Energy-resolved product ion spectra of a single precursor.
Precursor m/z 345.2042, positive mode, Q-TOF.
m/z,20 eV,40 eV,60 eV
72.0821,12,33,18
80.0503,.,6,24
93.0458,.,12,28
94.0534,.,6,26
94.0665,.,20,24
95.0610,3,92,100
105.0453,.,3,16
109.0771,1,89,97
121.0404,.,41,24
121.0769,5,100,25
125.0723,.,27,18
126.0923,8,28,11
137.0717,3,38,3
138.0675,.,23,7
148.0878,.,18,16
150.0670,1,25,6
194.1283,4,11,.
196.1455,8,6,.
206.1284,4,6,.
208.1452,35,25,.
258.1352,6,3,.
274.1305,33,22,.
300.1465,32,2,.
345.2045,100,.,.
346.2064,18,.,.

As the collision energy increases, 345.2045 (C17H25N6O2+) gives way to 95.0610 (C5H7N2+) as the dominant ion.
adduct: [M+H]+
fragments: 300.1465 C15H18N5O2+, 274.1305 C13H16N5O2+, 208.1452 C11H18N3O+, 194.1283 C10H16N3O+, 150.0670 C7H8N3O+, 148.0878 C8H10N3+, 138.0675 C6H8N3O+, 137.0717 C7H9N2O+
formula: C17H24N6O2
name: N-{[(2S,3S)-4-ethyl-3-(1-methyl-1H-pyrazol-4-yl)morpholin-2-yl]methyl}-3-methylpyridazine-4-carboxamide
smiles: CCN1CCOC(CNC(=O)c2ccnnc2C)C1c1cnn(C)c1
